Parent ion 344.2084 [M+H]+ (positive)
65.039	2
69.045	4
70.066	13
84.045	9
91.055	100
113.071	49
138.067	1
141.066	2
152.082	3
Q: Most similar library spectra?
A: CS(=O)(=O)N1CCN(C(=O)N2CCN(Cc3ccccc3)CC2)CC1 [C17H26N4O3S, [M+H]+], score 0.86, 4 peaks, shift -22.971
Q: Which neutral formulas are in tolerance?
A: C18H25N5O2 (+0.9 ppm), C18H33NOS2 (+2.2 ppm), C15H29ClF3N3 (+2.7 ppm), C11H30FN7S2 (+6.7 ppm), C14H31ClFN3O3 (-7.8 ppm); 28 CHNOPSFCl formulas within 10 ppm
Q: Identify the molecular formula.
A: C18H25N5O2
Q: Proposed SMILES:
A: CCN(Cc1ccccc1)C(=O)CNC(=O)NC(C)Cn1ccnc1
Q: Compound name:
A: N-benzyl-N-ethyl-2-({[1-(1H-imidazol-1-yl)propan-2-yl]carbamoyl}amino)acetamide
Q: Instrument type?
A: Bruker timsTOF Pro 2
Q: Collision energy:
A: 60 eV
Q: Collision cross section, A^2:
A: 173.7
